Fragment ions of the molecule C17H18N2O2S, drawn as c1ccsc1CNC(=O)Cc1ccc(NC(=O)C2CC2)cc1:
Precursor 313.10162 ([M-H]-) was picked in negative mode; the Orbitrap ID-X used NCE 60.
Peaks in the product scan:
Mz:41.99796 abundance:1.00
Mz:70.02911 abundance:0.18
Mz:82.99538 abundance:0.59
Mz:112.02191 abundance:0.30
Mz:132.04469 abundance:0.18
Mz:163.06302 abundance:0.22
Mz:173.08353 abundance:0.82
Mz:174.09129 abundance:0.26
